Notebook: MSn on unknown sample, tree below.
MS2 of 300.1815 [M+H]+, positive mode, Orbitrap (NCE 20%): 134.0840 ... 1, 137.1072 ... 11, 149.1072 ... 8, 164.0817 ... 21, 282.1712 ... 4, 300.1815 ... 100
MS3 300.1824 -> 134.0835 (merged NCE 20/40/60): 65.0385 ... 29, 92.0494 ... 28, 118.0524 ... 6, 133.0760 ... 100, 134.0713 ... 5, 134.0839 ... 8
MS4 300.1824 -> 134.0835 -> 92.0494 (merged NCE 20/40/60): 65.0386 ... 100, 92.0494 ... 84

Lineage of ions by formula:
C16H22N5O+ -(C8H12N3O)-> C8H10N2+ -(C2H4N)-> C6H6N+
1. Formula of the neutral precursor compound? C16H21N5O
2. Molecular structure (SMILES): Cc1nc2n(n1)CC(C(=O)Nc1ccccc1N(C)C)CC2
